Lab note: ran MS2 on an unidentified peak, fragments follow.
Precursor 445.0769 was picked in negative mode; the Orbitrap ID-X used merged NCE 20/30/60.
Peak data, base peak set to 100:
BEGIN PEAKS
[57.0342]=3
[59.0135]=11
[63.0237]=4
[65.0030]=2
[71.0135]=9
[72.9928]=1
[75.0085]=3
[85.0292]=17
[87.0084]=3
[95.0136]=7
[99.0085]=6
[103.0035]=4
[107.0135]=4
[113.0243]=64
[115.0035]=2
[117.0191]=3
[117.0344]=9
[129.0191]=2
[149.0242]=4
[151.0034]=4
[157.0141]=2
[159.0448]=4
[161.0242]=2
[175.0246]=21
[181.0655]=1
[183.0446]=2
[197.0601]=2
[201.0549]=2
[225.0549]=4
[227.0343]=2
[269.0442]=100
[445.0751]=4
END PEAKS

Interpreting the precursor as [M-H]- gives M = 445.0769 + 1.0073, i.e. 446.0842 Da.
186 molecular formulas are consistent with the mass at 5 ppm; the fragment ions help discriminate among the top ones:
C16H19ClN4O9 +0.3 ppm, 100%
C15H19N4O10P +0.7 ppm, 100%
C20H13F3N4O5 +0.8 ppm, 100%
C21H18O11 -1.6 ppm, 100%
Coverage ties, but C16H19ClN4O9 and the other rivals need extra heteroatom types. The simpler C21H18O11 is right (-1.6 ppm; RDBE 13).
Peak-by-peak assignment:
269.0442 C15H9O5-, loss of an anhydro-hexuronic acid (C6H8O6)
175.0246 C6H7O6-, loss of C15H10O5; glucuronate minus water
117.0344 C8H5O-, loss of C13H12O10
113.0243 C5H5O3-, loss of C16H12O8; hexuronic-acid or hexose ring fragment
99.0085 C4H3O3-, loss of C17H14O8
95.0136 C5H3O2-, loss of C16H14O9
85.0292 C4H5O2-, loss of C17H12O9
71.0135 C3H3O2-, loss of C18H14O9
59.0135 C2H3O2-, loss of C19H14O9; acetate or sugar cross-ring ion
The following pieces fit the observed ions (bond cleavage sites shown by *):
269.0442 *Oc1cc(O)c2c(=O)cc(-c3ccc(O)cc3)oc2c1
175.0246 *C1OC(C(=O)O)C(O)C(O)C1O
Result: apigenin-7-O-glucuronide | C21H18O11 | O=C(O)C1OC(Oc2cc(O)c3c(=O)cc(-c4ccc(O)cc4)oc3c2)C(O)C(O)C1O
Which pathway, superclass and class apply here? Shikimates and Phenylpropanoids / Flavonoids / Flavones
